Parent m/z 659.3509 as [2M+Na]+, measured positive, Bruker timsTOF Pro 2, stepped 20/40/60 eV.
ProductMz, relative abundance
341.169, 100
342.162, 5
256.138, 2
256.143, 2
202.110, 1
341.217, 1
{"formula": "C15H22N6O2", "smiles": "CC(C)(C)c1cc(C(=O)N2CCC(O)(Cn3ccnn3)C2)[nH]n1"}
